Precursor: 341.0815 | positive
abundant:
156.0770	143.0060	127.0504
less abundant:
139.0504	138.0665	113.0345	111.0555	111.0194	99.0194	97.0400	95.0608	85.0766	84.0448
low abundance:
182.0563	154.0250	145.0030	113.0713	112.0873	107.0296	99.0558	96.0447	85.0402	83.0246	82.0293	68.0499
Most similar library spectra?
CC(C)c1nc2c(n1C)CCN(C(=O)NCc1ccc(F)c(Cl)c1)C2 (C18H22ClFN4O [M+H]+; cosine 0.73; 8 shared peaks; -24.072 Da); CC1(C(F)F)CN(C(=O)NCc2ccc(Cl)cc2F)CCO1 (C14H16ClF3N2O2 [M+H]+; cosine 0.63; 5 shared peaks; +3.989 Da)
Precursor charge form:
[M+H]+
Q: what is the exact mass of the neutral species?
340.0738
Give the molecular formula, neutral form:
C14H14ClFN4O3
Assigned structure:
O=C1NC(=O)C2(CCN(C(=O)NCc3c(F)cccc3Cl)C2)N1
Instrument:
Bruker timsTOF Pro 2
Collision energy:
40 eV
Collision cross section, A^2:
175.4
